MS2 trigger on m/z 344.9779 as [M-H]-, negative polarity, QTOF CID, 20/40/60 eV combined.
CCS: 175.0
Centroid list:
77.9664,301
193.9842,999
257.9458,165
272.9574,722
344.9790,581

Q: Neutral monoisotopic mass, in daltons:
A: 345.9849
Q: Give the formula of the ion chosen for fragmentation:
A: C12H10ClN2O4S2-
Q: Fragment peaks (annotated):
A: 272.9574 C9H6ClN2O2S2-; 257.9458 C9H5ClNO2S2-; 193.9842 C9H5ClNS-; 77.9664 NO2S-
Q: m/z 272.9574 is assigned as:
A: C9H6ClN2O2S2-
Q: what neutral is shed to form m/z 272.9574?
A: C3H4O2
Q: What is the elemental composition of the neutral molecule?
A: C12H11ClN2O4S2
Q: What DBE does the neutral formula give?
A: 8
Q: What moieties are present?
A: carboxylic acid, sulfonamide, benzene ring, thiazole, aryl chloride
Q: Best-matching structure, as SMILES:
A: CC(NS(=O)(=O)c1csc(-c2ccc(Cl)cc2)n1)C(=O)O
Q: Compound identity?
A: (2R)-2-[2-(4-chlorophenyl)-1,3-thiazole-4-sulfonamido]propanoic acid
